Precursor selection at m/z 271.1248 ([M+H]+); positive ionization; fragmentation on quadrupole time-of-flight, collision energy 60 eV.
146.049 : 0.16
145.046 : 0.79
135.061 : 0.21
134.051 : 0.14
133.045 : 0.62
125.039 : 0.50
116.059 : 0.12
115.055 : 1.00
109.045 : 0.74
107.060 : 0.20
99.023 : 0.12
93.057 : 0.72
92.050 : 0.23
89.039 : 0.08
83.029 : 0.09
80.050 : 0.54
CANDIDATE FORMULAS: C13H16F2N2O2 (-1.7 ppm), C16H15FN2O (+2.5 ppm), C9H23N2O3PS (+3.0 ppm), C14H20FO2P (-3.6 ppm); 24 CHNOPSFCl formulas within 10 ppm
FORMULA: C16H15FN2O
FRAGMENTS: 145.046 C10H6F+; 115.055 C9H7+; 109.045 C7H6F+
DIAGNOSTIC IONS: 109.045 = fluorobenzyl
SMILES: O=C(NCc1ccncc1)C1CC1c1ccccc1F
NAME: 2-(2-fluorophenyl)-N-[(pyridin-4-yl)methyl]cyclopropane-1-carboxamide
